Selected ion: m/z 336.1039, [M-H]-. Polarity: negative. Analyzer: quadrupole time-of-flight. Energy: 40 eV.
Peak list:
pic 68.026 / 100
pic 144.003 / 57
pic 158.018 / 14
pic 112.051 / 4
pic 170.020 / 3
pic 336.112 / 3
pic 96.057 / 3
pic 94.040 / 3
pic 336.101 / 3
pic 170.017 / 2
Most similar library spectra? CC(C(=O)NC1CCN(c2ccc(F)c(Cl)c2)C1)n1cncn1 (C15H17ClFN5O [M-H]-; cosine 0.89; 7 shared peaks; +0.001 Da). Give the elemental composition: C15H17ClFN5O. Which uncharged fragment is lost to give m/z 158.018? C8H10N4O. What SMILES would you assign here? CC(C(=O)NC1CCN(c2ccc(Cl)c(F)c2)C1)n1cncn1.
